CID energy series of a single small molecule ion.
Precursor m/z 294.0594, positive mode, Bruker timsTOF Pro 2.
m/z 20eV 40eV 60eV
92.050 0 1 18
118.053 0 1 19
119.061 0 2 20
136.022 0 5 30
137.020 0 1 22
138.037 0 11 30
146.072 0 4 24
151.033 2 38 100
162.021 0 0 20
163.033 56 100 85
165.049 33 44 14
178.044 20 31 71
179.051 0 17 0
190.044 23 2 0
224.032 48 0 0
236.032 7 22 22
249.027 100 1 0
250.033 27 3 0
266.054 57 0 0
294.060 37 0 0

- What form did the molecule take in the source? [M+H]+
- Predicted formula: C10H11N7S2
- Name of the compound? 5,6-dimethyl-2-{[(1H-1,2,3,4-tetrazol-5-yl)methyl]sulfanyl}thieno[2,3-d]pyrimidin-4-amine
- Output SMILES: n1nn[nH]c1CSc1nc(N)c2c(C)c(C)sc2n1
